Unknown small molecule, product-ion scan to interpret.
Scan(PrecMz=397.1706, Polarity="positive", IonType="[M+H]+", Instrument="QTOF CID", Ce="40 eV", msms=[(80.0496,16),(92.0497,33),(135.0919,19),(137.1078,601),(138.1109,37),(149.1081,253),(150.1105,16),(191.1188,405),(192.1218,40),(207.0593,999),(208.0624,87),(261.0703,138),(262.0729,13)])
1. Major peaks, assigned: 207.0593 C10H11N2OS+, 191.1188 C11H15N2O+, 137.1078 C8H13N2+
2. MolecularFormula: C21H24N4O2S
3. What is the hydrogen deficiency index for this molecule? 12
4. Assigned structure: CCN(Cc1ccccn1)C(=O)CCn1cnc2sc3c(c2c1=O)CCCC3
